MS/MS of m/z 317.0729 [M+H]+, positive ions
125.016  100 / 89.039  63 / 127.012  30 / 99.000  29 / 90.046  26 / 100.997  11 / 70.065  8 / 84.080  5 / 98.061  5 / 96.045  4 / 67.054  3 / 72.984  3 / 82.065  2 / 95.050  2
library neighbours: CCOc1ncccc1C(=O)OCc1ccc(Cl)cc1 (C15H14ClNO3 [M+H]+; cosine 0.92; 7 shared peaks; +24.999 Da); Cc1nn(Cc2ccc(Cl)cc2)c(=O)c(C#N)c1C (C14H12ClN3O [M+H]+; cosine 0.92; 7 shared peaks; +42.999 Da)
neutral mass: 316.0648
candidate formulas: C13H17ClN2O3S (+2.5 ppm), C14H18ClO4P (+7.9 ppm), C14H12N4O3S (+8.3 ppm), C13H14ClFN2O4 (+9.5 ppm); 77 CHNOPSFCl formulas within 10 ppm
formula: C13H17ClN2O3S
fragments: 125.016 C7H6Cl+, 90.046 C7H6+, 89.039 C7H5+
rdbe: 6
groups: lactam, sulfonamide, benzene ring, aryl chloride
smiles: Cc1c(Cl)cccc1S(=O)(=O)NCC1(C)CCC(=O)N1
instrument: Bruker timsTOF Pro 2
collision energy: 60 eV
ccs: 171.6
